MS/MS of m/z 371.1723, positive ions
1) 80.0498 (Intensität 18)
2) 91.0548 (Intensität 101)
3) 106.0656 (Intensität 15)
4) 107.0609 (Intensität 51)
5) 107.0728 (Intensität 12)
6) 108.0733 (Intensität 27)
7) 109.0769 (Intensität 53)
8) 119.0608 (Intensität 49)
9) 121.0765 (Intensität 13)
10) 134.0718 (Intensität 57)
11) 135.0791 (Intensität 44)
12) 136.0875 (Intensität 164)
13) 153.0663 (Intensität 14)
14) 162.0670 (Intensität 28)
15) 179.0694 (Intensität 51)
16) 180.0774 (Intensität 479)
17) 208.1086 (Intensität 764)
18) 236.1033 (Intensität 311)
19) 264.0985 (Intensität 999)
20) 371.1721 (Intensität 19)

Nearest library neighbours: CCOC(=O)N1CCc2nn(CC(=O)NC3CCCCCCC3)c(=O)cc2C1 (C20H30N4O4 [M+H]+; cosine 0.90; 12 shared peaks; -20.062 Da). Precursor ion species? [M+H]+. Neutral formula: C19H22N4O4. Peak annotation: 264.0985 C12H14N3O4+; 208.1086 C10H14N3O2+; 180.0774 C8H10N3O2+. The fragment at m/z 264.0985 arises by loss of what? C7H9N. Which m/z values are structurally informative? 91.0548 = benzyl/tropylium. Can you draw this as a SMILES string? CCOC(=O)N1CCc2nn(CC(=O)NCc3ccccc3)c(=O)cc2C1. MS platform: Bruker timsTOF Pro 2. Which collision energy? 20/40/60 eV combined. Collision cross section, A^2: 197.5.
